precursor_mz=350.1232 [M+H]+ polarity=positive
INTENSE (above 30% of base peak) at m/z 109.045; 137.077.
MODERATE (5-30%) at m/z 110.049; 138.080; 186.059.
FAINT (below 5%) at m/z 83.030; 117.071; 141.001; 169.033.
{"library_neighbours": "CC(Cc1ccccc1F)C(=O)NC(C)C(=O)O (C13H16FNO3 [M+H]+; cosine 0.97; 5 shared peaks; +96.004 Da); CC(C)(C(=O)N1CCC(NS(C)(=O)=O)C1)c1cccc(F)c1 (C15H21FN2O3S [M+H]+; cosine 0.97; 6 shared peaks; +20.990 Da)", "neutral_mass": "349.1148", "candidate_formulas": "C13H16ClN9O (-2.0 ppm), C18H20FNO3S (+3.2 ppm), C10H24NO10P (+6.1 ppm), C15H18F3NO5 (+6.3 ppm), C9H19F3N5O4P (+9.3 ppm); 76 CHNOPSFCl formulas within 10 ppm", "formula": "C18H20FNO3S", "fragments": "137.077 C9H10F+, 109.045 C7H6F+", "groups": "amide, sulfone, benzene ring, aryl fluoride", "smiles": "CC(C)(C(=O)NCCS(=O)(=O)c1ccccc1)c1ccccc1F", "instrument": "Bruker timsTOF Pro 2", "collision_energy": "40 eV", "ccs": "177.1"}
